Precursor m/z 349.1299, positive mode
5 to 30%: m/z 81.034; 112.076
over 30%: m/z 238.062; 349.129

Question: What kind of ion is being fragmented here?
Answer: [M+H]+
Question: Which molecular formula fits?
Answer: C19H16N4O3
Question: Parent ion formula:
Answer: C19H17N4O3+
Question: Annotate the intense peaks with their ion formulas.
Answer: 238.062 C13H8N3O2+; 112.076 C6H10NO+; 81.034 C5H5O+
Question: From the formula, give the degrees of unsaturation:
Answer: 14
Question: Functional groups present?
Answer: nitrile, urea, benzene ring, pyridine, furan
Question: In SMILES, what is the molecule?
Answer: CN(Cc1ccco1)C(=O)Nc1ccc(Oc2cccc(C#N)c2)nc1
Question: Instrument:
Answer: Bruker timsTOF Pro 2
Question: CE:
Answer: 20 eV
Question: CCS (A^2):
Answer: 191.9
